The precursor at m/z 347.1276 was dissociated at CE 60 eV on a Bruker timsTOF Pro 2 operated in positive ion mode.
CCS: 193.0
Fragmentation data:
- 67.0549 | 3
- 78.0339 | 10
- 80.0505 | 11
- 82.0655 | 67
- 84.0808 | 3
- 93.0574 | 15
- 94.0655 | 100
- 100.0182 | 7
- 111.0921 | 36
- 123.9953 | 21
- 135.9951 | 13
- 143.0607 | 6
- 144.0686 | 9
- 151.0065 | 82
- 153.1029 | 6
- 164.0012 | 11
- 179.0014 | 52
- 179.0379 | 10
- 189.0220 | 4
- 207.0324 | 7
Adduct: [M+H]+
Formula: C17H19ClN4O2
Smiles: C1(=O)CC2CCC(CN1)N2CCC(=O)Nc1ccc(C#N)c(Cl)c1
Name: N-(3-chloro-4-cyanophenyl)-3-{4-oxo-3,9-diazabicyclo[4.2.1]nonan-9-yl}propanamide
